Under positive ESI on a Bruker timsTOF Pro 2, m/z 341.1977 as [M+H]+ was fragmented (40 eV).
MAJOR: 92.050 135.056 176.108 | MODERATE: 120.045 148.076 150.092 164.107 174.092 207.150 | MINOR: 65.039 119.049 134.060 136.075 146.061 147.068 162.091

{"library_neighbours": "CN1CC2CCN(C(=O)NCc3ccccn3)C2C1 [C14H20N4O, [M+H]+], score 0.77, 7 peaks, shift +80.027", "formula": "C19H24N4O2", "fragments": "207.150 C12H19N2O+, 176.108 C11H14NO+, 148.076 C9H10NO+, 135.056 C7H7N2O+, 92.050 C6H6N+", "smiles": "CCN1CC(CN(C)C(=O)NCc2ccccn2)Oc2ccccc21", "name": "3-[(4-ethyl-3,4-dihydro-2H-1,4-benzoxazin-2-yl)methyl]-3-methyl-1-[(pyridin-2-yl)methyl]urea"}
